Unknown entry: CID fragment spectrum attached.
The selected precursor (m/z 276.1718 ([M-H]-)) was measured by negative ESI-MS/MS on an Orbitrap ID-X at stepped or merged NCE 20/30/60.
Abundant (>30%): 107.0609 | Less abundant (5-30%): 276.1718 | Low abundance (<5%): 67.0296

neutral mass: 277.1790
formula: C15H23N3O2
smiles: Cc1cc(NC(=O)NC2CC(C)(C)OC2(C)C)ccn1
